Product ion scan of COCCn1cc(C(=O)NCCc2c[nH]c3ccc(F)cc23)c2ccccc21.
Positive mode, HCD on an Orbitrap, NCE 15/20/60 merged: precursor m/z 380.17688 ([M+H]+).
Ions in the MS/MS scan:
{"peakList": {"59.04908": 25,"144.04448": 16,"162.07146": 6,"170.06024": 3,"202.08628": 100,"380.17710": 4}}
